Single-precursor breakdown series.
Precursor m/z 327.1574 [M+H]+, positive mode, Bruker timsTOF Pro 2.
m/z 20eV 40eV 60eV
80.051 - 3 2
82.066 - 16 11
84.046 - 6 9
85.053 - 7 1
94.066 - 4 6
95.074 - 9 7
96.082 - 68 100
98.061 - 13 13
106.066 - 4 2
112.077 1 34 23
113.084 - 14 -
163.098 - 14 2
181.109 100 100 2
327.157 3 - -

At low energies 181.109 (C8H13N4O+) dominates the spectrum; 96.082 (C6H10N+) does so at high energies.
FORMULA: C16H18N6O2
SMILES: OC1(Cn2ccnn2)CCN(Cc2nc(-c3ccccc3)no2)C1
